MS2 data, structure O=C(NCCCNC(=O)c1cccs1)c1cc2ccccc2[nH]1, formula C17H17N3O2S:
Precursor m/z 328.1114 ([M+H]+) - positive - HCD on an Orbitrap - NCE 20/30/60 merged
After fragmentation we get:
• 110.990 — 100 C5H3OS+
• 144.044 — 84 C9H6NO+
• 211.054 — 74 C9H11N2O2S+
• 185.074 — 54 C8H13N2OS+
• 168.048 — 47 C8H10NOS+
• 116.049 — 15 C8H6N+
• 167.064 — 14 C8H11N2S+
• 201.102 — 12 C12H13N2O+
